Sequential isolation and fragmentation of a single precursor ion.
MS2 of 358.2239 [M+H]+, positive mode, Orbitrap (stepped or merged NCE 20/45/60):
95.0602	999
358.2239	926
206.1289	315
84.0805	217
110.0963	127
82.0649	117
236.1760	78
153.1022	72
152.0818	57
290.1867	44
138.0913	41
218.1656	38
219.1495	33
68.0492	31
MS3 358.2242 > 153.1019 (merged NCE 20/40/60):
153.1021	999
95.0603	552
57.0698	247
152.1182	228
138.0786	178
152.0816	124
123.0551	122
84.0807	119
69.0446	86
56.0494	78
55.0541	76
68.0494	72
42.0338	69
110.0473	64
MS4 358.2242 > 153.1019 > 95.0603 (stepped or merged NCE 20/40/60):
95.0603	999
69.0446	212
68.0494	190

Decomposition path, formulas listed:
C19H28N5O2+ -(C11H15N3O)-> C8H13N2O+ -(C3H6O)-> C5H7N2+
Question: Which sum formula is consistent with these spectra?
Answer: C19H27N5O2
Question: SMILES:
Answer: CC(C(=O)N1CCC(COc2ccc(C(C)(C)C)nn2)C1)n1cccn1
Question: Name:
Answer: 1-(3-{[(6-tert-butylpyridazin-3-yl)oxy]methyl}pyrrolidin-1-yl)-2-(1H-pyrazol-1-yl)propan-1-one
